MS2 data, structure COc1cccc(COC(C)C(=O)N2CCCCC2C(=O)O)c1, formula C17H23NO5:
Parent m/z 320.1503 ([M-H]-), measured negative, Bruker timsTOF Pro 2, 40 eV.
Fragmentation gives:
{"mz": [167.060, 140.109, 138.093, 137.061, 128.073, 126.055, 121.066, 107.050, 106.043, 105.036, 92.028],
 "h": [61, 358, 32, 107, 587, 41, 401, 724, 999, 31, 37],
 "ann": ["C8H9NO3-", "C8H14NO-", "C8H12NO-", "C8H9O2-", "C6H10NO2-", "", "C8H9O-", "C7H7O-", "C7H6O-", "C7H5O-", "C6H4O-"]}
Ion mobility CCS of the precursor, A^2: 175.0
